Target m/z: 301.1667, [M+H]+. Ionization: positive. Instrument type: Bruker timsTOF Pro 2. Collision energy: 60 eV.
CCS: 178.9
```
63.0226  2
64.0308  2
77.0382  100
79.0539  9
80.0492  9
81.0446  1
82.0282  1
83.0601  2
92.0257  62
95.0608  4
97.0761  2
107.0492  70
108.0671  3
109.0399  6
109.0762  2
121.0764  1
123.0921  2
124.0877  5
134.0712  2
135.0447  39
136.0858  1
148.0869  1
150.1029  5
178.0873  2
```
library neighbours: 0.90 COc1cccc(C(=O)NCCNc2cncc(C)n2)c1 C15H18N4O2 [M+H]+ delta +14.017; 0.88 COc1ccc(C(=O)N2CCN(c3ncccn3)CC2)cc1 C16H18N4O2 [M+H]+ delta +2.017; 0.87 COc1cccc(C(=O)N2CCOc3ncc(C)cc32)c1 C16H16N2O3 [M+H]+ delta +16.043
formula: C16H20N4O2
precursor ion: C16H21N4O2+
diagnostic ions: 135.0447 = methylenedioxybenzyl or methoxybenzoyl; 77.0382 = phenyl
groups: amide, methoxy, benzene ring
smiles: COc1cccc(C(=O)NCCNc2nc(C)cnc2C)c1
